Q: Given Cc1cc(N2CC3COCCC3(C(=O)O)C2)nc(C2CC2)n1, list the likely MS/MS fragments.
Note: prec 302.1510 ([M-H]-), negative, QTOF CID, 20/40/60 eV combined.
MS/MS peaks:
+++, > 30 %:
302.151; 148.088; 258.161
+, ≤ 5 %:
97.065; 160.088; 188.119
CCS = 206.0
